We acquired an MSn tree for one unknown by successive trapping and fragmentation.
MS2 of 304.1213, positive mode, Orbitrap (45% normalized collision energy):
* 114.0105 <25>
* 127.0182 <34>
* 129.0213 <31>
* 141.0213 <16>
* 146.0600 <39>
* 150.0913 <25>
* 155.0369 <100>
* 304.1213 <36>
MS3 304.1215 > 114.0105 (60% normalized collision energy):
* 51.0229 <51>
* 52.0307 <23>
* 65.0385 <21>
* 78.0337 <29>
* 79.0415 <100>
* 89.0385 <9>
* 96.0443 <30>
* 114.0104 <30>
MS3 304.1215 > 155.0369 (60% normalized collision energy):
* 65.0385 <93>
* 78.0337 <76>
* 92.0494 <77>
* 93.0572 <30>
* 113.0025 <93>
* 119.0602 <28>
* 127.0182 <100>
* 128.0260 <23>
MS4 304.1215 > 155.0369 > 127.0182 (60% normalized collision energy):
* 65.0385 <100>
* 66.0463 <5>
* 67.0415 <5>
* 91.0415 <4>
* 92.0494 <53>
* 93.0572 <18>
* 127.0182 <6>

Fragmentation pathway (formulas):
C16H19ClN3O+ -(C11H14N2O)-> C5H5ClN+
C16H19ClN3O+ -(C9H11NO)-> C7H8ClN2+ -(CH2N)-> C6H6ClN+
How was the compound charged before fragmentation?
[M+H]+
Which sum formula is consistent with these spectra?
C16H18ClN3O
Candidate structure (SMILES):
COc1ccccc1N1CCN(c2ccncc2Cl)CC1
Name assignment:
1-(3-chloropyridin-4-yl)-4-(2-methoxyphenyl)piperazine
